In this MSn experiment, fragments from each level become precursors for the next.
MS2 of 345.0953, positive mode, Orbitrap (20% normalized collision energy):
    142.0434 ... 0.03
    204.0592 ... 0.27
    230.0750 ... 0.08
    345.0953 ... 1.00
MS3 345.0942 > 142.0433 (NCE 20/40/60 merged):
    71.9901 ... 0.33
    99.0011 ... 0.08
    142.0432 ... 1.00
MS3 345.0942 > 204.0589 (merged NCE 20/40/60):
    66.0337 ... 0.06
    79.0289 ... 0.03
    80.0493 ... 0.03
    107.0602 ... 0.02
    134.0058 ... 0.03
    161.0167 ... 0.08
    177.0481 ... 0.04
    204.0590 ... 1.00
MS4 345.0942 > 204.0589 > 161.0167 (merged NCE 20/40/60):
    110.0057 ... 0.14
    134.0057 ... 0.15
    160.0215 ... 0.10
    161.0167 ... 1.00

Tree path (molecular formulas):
C15H17N6S2+ -(C10H9N3S)-> C5H8N3S+
C15H17N6S2+ -(C5H7N3S)-> C10H10N3S+ -(C2H5N)-> C8H5N2S+
ADDUCT	[M+H]+
FORMULA	C15H16N6S2
SMILES	Cc1nnc(N2CCN(c3ccc(-c4cccs4)nn3)CC2)s1
